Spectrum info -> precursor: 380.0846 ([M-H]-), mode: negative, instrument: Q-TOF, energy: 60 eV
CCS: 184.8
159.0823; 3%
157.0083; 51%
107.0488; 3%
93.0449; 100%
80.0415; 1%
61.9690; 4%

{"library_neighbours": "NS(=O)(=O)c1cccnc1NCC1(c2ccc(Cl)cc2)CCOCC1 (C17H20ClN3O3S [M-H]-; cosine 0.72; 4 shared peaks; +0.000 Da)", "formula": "C17H20ClN3O3S", "fragments": "157.0083 C5H5N2O2S-; 93.0449 C5H5N2-; 61.9690 NOS-", "smiles": "NS(=O)(=O)c1cccnc1NCC1(c2cccc(Cl)c2)CCOCC1"}
